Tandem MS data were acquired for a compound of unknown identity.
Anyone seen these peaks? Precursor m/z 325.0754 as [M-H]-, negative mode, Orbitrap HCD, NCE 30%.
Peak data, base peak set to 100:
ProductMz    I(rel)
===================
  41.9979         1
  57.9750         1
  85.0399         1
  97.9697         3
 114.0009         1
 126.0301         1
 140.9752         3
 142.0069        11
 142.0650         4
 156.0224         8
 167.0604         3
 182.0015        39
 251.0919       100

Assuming [M-H]-, what neutral mass results? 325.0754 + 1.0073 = 326.0827 Da.
Candidates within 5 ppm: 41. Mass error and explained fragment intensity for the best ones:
C16H14N4O2S -3.3 ppm, 100%
C9H19N4O5PS +4.0 ppm, 100%
C8H16ClFN8OS -4.2 ppm, 100%
Tie-break: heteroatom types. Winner C16H14N4O2S (-3.3 ppm, RDBE 12); runner-up C9H19N4O5PS needs more element kinds.
Can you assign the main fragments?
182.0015 C6H4N3O2S-, loss of C10H9N
156.0224 C5H6N3OS-, loss of C11H7NO
142.0069 C4H4N3OS-, loss of C12H9NO
Possible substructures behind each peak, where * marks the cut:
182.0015 *C(=O)CSc1nc(=O)c(C)n[nH]1
156.0224 *CSc1nc(=O)c(C)n[nH]1
142.0069 *Sc1nc(=O)c(C)n[nH]1
The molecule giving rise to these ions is Cc1n[nH]c(SCC(=O)Nc2ccc3ccccc3c2)nc1=O (C16H14N4O2S).
